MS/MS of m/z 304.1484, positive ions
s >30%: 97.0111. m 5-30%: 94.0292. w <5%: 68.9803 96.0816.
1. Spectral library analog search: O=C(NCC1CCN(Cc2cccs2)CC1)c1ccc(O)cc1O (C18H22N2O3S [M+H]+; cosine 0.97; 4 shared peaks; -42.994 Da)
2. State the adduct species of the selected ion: [M+H]+
3. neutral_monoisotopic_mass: 303.1405
4. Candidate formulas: C16H21N3OS (+1.9 ppm), C14H23FNO3P (+3.8 ppm), C12H21N3O6 (-6.3 ppm), C16H18FN3O2 (+9.3 ppm); 28 CHNOPSFCl formulas within 10 ppm
5. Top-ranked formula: C16H21N3OS
6. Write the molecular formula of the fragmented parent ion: C16H22N3OS+
7. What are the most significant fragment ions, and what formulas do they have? 97.0111 C5H5S+; 94.0292 C5H4NO+
8. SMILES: O=C(NCC1CCN(Cc2cccs2)CC1)c1cc[nH]c1
9. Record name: N-({1-[(thiophen-2-yl)methyl]piperidin-4-yl}methyl)-1H-pyrrole-3-carboxamide
10. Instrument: Bruker timsTOF Pro 2
11. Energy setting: 60 eV
12. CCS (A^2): 170.0
